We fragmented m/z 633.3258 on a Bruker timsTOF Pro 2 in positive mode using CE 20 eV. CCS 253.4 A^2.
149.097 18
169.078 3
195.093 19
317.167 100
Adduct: [2M+H]+. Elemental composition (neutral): C18H21FN2O2. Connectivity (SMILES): CCOc1ccc(C(C)NC(=O)NCc2ccccc2F)cc1. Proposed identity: 3-[1-(4-ethoxyphenyl)ethyl]-1-[(2-fluorophenyl)methyl]urea.
